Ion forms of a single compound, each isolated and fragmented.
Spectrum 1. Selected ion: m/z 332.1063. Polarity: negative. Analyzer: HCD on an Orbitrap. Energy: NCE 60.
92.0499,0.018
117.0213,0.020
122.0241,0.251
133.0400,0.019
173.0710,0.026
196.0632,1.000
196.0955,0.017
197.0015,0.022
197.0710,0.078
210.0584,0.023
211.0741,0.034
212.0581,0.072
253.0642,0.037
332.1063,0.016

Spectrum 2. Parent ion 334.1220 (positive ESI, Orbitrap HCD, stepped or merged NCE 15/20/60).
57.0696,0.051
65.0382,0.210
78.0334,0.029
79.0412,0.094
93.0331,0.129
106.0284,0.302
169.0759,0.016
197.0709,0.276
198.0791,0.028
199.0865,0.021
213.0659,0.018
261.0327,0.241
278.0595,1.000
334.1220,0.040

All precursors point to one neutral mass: 333.1136 from 332.1063 as [M-H]-, 333.1147 from 334.1220 as [M+H]+.
FORMULA: C16H19N3O3S
FRAGMENTS: from the [M+H]+ precursor, 278.0595 C12H12N3O3S+, 261.0327 C12H9N2O3S+, 197.0709 C12H9N2O+, 106.0284 C6H4NO+, 79.0412 C5H5N+
SMILES: CC(C)(C)NS(=O)(=O)c1ccc(NC(=O)c2ccncc2)cc1
